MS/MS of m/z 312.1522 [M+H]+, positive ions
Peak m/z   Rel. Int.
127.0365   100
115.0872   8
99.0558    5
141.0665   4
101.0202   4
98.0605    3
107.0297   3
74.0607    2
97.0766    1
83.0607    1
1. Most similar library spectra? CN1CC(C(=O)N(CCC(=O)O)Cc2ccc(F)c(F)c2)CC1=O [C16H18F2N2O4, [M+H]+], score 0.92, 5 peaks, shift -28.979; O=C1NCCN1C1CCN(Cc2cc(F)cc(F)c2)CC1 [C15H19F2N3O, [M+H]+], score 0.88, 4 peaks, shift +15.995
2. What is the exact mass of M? 311.1445
3. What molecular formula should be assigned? C15H19F2N3O2
4. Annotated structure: CC(=O)NC1CN(C(=O)NCC(C)c2ccc(F)cc2F)C1
5. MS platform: Bruker timsTOF Pro 2
6. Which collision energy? 60 eV
7. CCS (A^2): 167.9
